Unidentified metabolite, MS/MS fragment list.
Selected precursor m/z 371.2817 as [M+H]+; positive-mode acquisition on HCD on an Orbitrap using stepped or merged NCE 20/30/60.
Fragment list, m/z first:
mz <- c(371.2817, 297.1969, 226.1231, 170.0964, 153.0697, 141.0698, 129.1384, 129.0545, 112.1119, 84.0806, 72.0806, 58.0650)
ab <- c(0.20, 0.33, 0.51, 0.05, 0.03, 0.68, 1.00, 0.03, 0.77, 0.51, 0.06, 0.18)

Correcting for [M+H]+, the parent compound comes out at 371.2817 - 1.0073 = 370.2744 Da.
Searched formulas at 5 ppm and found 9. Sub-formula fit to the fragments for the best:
C19H35FN4O2 +0.1 ppm, 69%
C20H39N2O2P -1.3 ppm, 69%
C22H34N4O +3.1 ppm, 99%
C12H32F2N10O +4.2 ppm, 81%
The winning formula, C22H34N4O, shows a +3.1 ppm deviation and RDBE 8.
Interpretation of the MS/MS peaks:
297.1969 C19H25N2O+, loss of C3H10N2
226.1231 C15H16NO+, loss of C7H19N3
170.0964 C12H12N+, loss of C10H23N3O
141.0698 C11H9+, loss of C11H26N4O
129.1384 C7H17N2+, loss of C15H18N2O
112.1119 C7H14N+, loss of C15H21N3O
84.0806 C5H10N+, loss of C17H25N3O
72.0806 C4H10N+, loss of C18H25N3O
58.0650 C3H8N+, loss of C19H27N3O
Our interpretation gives Naspm (C22H34N4O): NCCCNCCCCNCCCNC(=O)Cc1cccc2ccccc12
